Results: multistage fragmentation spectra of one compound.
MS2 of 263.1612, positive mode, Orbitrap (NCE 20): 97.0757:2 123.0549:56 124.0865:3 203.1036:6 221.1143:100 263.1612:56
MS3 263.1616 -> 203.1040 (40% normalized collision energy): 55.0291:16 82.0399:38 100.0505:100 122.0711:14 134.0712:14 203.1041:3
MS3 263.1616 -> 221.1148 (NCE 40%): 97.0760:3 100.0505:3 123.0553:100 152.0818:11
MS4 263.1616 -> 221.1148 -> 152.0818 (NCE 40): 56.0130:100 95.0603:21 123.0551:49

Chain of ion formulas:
C12H19N6O+ -(C3H8O)-> C9H11N6+
C12H19N6O+ -(C3H6)-> C9H13N6O+ -(C2H3N3)-> C7H10N3O+
Q: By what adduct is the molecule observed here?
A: [M+H]+
Q: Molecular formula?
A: C12H18N6O
Q: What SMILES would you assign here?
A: Cc1cc(C(=O)NCc2nncn2C(C)C)n(C)n1
Q: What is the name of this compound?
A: 1,3-dimethyl-N-{[4-(propan-2-yl)-4H-1,2,4-triazol-3-yl]methyl}-1H-pyrazole-5-carboxamide
